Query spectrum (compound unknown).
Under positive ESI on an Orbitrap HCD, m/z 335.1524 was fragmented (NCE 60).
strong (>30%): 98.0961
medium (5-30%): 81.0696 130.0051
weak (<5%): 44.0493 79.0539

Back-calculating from [M+H]+, 335.1524 - 1.0073 yields a neutral mass of 334.1451 Da.
Taking C18H23ClN2O2 from the 27 candidates at 5 ppm (+1.0 ppm error, RDBE 8).
Peak-by-peak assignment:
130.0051 C5H5ClNO+, loss of C13H19NO
98.0961 C6H12N+, loss of C12H12ClNO2
81.0696 C6H9+, loss of C12H15ClN2O2
79.0539 C6H7+, loss of C12H17ClN2O2
So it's C1(COc2ccncc2Cl)CCN(C(=O)C2CC=CCC2)CC1, which fits C18H23ClN2O2.
